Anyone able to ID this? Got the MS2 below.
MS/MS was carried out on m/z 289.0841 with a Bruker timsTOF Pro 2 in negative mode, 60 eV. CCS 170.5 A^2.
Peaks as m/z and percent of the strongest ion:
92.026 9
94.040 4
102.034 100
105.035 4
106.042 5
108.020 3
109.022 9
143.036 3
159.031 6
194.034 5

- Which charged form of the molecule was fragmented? [M-H]-
- Exact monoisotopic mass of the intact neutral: 290.0916
- Major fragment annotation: 108.020 C4H2N3O-; 105.035 C7H5O-; 102.034 C7H4N-; 94.040 C4H4N3-; 92.026 C4H2N3-
- What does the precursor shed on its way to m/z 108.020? C11H7N3
- Formula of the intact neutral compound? C15H10N6O
- Putative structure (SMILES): N#Cc1ccc(C(=O)Nc2cnn(-c3ncccn3)c2)cc1
- Which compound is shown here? 4-cyano-N-[1-(pyrimidin-2-yl)-1H-pyrazol-4-yl]benzamide
